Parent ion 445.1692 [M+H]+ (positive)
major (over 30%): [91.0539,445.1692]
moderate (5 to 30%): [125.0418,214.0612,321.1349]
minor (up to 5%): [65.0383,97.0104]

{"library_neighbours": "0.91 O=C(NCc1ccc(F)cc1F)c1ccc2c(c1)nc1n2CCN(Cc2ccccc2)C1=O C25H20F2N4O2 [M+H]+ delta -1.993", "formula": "C25H24N4O2S", "precursor_ion": "C25H25N4O2S+", "fragments": "321.1349 C18H17N4O2+; 214.0612 C11H8N3O2+; 125.0418 C7H9S+; 97.0104 C5H5S+; 91.0539 C7H7+", "diagnostic_ions": "91.0539 = benzyl/tropylium", "smiles": "c1cccc(CN2CCn3c(nc4cc(C(=O)NC(CC)c5cccs5)ccc43)C2=O)c1", "instrument": "Orbitrap ID-X", "collision_energy": "merged NCE 20/45/60"}
